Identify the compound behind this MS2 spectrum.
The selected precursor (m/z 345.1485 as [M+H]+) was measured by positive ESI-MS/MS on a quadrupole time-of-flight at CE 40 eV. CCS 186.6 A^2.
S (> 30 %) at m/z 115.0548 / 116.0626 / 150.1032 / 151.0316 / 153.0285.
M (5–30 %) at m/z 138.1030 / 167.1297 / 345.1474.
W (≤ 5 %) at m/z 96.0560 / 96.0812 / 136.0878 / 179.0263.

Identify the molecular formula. C18H21ClN4O
Elucidated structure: O=C(NCc1nnc2n1CCCCC2)C1(c2cccc(Cl)c2)CC1
